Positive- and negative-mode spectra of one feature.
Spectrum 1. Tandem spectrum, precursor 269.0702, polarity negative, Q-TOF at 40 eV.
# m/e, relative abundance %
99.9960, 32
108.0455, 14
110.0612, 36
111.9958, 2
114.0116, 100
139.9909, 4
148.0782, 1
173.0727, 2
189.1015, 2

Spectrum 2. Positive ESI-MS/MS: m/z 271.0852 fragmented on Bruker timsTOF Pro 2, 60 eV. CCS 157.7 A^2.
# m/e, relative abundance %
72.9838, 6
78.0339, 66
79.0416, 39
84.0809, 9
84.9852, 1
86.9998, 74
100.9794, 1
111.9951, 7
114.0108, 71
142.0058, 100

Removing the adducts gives 270.0775 from 269.0702 as [M-H]-, 270.0779 from 271.0852 as [M+H]+.
- What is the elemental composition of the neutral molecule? C12H15ClN2O3
- Main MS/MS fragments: from the [M+H]+ precursor, 142.0058 C6H5ClNO+; 114.0108 C5H5ClN+; 84.0809 C5H10N+; 79.0416 C5H5N+; 78.0339 C5H4N+
- SMILES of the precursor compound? Cn1cc(Cl)cc1C(=O)N1CCCCC1C(=O)O
